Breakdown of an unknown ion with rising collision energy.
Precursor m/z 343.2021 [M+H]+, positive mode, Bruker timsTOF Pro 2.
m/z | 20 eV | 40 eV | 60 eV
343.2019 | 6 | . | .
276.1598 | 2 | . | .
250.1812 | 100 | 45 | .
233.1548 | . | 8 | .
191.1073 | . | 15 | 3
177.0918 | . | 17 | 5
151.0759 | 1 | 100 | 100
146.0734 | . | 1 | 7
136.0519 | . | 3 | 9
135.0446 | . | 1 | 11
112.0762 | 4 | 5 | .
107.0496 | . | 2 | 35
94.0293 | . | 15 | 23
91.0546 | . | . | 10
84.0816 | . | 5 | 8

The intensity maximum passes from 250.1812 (C15H24NO2+) at low energy to 151.0759 (C9H11O2+) at high energy.
{"fragments": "250.1812 C15H24NO2+; 191.1073 C12H15O2+; 177.0918 C11H13O2+; 151.0759 C9H11O2+; 135.0446 C8H7O2+; 107.0496 C7H7O+; 94.0293 C5H4NO+; 91.0546 C7H7+", "formula": "C20H26N2O3", "smiles": "COc1ccc(CCC2CCCCN2C(=O)c2ccc[nH]2)cc1OC"}
